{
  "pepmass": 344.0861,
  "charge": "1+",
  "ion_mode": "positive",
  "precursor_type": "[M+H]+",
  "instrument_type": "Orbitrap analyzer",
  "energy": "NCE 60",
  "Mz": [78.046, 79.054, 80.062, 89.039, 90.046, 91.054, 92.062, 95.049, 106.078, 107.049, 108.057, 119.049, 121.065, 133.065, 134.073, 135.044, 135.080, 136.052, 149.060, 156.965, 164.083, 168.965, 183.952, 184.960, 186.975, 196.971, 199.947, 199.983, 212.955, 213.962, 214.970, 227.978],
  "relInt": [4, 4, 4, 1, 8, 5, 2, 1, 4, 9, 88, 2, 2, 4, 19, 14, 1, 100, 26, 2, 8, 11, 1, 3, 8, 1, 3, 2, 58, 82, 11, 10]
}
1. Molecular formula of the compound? C15H22BrNO3
2. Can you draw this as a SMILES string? CCOc1c(CNCC2CCCO2)cc(Br)cc1OC
